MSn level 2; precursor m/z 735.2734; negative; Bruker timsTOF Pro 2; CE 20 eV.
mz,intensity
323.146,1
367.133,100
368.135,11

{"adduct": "[2M-H]-", "neutral_mass": "368.1406", "formula": "C17H24N2O5S", "fragments": "367.133 C17H23N2O5S-", "rdbe": "7"}
